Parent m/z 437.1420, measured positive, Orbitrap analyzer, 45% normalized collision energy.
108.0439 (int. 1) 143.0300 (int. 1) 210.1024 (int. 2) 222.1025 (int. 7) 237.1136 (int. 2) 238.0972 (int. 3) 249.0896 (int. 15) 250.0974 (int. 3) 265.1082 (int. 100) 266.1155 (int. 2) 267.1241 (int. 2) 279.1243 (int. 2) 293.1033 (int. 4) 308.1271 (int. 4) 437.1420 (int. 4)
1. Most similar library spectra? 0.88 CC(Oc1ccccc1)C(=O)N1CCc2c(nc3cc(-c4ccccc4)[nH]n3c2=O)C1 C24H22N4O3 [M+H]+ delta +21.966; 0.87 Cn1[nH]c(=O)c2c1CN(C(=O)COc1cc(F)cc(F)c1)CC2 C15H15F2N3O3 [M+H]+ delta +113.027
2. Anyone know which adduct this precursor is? [M+H]+
3. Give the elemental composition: C23H18F2N4O3
4. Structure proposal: O=C(COc1ccc(F)c(F)c1)N1CCc2c(nc3cc(-c4ccccc4)[nH]n3c2=O)C1
